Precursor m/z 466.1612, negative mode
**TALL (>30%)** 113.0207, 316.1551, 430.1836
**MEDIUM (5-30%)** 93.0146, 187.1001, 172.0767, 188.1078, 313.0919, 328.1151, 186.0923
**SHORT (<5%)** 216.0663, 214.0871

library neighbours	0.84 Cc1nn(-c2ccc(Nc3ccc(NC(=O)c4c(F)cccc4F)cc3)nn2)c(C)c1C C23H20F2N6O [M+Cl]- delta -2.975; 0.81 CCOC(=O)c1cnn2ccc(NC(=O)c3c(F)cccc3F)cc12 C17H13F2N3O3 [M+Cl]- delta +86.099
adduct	[M+Cl]-
formula	C24H27F2NO4
smiles	CC1=C(C(=O)OCC2CCCO2)C(c2ccc(F)c(F)c2)C2=C(CC(C)(C)CC2=O)N1
instrument	Orbitrap ID-X, MSn scans merged into one pseudo-MS2
collision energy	merged NCE 15/20/40/60
